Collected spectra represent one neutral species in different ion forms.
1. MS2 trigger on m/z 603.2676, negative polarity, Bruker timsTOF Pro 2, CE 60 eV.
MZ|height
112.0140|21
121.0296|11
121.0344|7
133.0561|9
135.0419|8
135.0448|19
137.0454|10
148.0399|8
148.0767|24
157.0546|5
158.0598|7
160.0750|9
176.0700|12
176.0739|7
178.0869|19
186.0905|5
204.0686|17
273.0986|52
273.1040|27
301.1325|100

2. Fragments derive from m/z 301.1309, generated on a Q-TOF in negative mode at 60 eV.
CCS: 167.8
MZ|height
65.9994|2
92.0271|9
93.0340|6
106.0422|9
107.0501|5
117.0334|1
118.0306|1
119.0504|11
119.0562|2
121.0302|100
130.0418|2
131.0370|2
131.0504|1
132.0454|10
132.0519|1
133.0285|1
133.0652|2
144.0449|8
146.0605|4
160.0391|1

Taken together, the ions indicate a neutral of 302.1374 from 603.2676 as [2M-H]-; 302.1382 from 301.1309 as [M-H]-.
Q: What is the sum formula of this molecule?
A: C15H18N4O3
Q: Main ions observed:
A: from the [M-H]- precursor, 132.0454 C8H6NO-, 121.0302 C7H5O2-, 119.0504 C8H7O-, 106.0422 C5H4N3-, 92.0271 C4H2N3-
Q: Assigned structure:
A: CCn1nncc1C(=O)N1CCOC(c2cccc(O)c2)C1
Q: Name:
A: 3-[4-(1-ethyl-1H-1,2,3-triazole-5-carbonyl)morpholin-2-yl]phenol
